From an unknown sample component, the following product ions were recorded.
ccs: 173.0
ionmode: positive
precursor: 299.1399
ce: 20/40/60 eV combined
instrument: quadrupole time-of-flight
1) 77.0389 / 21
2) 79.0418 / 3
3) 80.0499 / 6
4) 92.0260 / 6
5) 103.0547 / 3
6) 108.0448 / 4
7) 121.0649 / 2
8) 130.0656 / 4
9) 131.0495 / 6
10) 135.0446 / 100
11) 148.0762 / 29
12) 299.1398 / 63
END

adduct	[M+H]+
formula	C17H18N2O3
smiles	O1CCC(NC(=O)c2ccccc2OC)C1c1cccnc1
